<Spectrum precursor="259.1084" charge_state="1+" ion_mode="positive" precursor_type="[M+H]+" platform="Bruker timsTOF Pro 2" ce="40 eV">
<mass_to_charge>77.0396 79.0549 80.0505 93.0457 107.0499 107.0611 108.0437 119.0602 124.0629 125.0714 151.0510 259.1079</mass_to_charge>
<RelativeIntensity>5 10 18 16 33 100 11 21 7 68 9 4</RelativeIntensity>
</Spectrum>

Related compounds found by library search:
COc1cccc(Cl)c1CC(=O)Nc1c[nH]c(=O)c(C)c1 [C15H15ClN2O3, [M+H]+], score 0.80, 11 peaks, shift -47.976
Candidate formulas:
C14H14N2O3 (+2.6 ppm), C9H14F4N2O2 (+7.7 ppm), C10H20ClFO4 (-8.9 ppm); 25 CHNOPSFCl formulas within 10 ppm
Empirical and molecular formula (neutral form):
C14H14N2O3
Is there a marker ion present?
77.0396 = phenyl
2D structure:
Cc1cc(NC(=O)Cc2ccccc2O)c[nH]c1=O
